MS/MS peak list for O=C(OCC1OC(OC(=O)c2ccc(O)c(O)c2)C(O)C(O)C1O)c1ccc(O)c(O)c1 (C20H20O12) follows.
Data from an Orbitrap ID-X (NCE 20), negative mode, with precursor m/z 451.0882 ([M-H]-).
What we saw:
451.0854|0.208 297.0597|1.000 153.0192|0.502
